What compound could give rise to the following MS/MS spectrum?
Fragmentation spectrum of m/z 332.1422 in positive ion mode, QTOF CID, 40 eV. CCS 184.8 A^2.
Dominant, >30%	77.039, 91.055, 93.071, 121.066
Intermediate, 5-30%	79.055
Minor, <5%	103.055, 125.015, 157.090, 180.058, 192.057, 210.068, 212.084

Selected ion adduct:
[M+H]+
Determine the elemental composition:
C19H22ClNO2
Candidate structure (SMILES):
OCc1ccc(CN2CC(CO)C(c3ccc(Cl)cc3)C2)cc1
